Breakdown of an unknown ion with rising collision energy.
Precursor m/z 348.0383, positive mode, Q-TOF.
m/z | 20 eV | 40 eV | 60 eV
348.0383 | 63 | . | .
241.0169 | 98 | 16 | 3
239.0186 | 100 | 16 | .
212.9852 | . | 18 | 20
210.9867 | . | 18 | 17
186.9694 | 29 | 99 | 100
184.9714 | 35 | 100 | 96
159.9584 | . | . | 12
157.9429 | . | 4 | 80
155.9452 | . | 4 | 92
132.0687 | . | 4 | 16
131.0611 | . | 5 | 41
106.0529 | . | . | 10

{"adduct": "[M+H]+", "formula": "C12H18BrN3O2S", "name": "N-[1-(5-bromopyridin-2-yl)piperidin-4-yl]-N-methylmethanesulfonamide", "smiles": "C1CN(c2ccc(Br)cn2)CCC1N(C)S(C)(=O)=O"}
